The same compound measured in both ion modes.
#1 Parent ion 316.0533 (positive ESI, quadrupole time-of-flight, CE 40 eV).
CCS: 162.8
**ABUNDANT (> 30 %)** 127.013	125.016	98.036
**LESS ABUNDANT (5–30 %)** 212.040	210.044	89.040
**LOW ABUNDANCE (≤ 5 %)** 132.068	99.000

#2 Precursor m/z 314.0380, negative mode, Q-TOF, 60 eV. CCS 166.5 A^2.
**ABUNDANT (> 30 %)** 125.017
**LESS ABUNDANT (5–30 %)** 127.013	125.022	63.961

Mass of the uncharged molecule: 315.0460 from 316.0533 as [M+H]+; 315.0453 from 314.0380 as [M-H]-.
{"formula": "C12H14ClN3O3S", "fragments": "from the [M+H]+ precursor, 98.036 C3H4N3O+; 89.040 C7H5+", "smiles": "Oc1nnc(S(=O)(=O)Cc2cccc(Cl)c2)n1CCC"}
